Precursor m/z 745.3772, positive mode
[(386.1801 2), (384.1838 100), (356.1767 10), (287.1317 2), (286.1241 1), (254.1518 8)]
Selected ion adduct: [2M+Na]+. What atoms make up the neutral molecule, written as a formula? C18H27N5OS. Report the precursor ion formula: C36H54N10NaO2S2+. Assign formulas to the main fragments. 384.1838 C18H27N5NaOS+; 254.1518 C15H21NNaO+. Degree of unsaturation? 8. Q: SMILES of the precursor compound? CCn1nnnc1SCCC(=O)Nc1c(C(C)C)cccc1C(C)C. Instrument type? Bruker timsTOF Pro 2. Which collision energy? 40 eV. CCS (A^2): 263.6.
